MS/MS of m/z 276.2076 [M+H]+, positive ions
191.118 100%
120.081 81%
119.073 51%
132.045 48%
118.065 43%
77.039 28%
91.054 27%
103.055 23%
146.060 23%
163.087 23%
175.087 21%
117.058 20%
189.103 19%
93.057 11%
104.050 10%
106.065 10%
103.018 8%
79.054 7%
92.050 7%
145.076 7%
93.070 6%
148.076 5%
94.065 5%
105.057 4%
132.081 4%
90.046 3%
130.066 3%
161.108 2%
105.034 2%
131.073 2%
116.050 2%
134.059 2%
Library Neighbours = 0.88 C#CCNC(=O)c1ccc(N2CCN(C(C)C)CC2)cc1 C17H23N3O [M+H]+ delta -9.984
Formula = C16H25N3O
Smiles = CCNC(=O)c1ccc(N2CCN(C(C)C)CC2)cc1
Instrument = Bruker timsTOF Pro 2
Collision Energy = 60 eV
Ccs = 177.7
